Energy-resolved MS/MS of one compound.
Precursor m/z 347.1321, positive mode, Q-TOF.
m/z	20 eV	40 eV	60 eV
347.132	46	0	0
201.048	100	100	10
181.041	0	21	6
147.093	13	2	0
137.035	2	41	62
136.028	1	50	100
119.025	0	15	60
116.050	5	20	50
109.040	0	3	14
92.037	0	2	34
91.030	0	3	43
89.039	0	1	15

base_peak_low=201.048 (C8H7F2N2O2+); base_peak_high=136.028 (C6H4N2O2+)
- Adduct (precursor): [M+H]+
- MolecularFormula: C17H16F2N4O2
- Propose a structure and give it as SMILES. CN(Cc1cccc(C#N)c1)C(=O)Nc1cccnc1OCC(F)F
